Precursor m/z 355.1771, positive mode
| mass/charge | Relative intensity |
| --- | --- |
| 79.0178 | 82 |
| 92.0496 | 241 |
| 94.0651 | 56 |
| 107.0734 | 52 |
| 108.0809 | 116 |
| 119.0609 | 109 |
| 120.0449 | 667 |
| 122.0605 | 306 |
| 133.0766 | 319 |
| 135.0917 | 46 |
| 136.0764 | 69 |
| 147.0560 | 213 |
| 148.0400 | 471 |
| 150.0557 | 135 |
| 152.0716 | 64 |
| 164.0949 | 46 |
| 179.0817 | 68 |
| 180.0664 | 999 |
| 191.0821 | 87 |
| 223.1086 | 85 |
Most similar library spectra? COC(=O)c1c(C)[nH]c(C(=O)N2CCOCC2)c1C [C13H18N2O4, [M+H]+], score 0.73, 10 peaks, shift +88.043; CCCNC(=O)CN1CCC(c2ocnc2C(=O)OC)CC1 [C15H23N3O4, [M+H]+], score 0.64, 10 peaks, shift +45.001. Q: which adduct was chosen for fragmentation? [M+H]+. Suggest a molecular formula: C19H22N4O3. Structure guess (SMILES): COC(=O)c1c(C)[nH]c(C(=O)NCCn2c(C)nc3ccccc32)c1C. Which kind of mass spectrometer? Bruker timsTOF Pro 2. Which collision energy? 60 eV. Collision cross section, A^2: 184.5.
